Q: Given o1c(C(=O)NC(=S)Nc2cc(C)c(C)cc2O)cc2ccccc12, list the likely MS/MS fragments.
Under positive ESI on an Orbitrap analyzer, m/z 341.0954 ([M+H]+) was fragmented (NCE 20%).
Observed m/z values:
{162.0548, 100} {138.0911, 27} {145.0284, 7} {341.0969, 6} {180.0479, 6} {282.1137, 3}
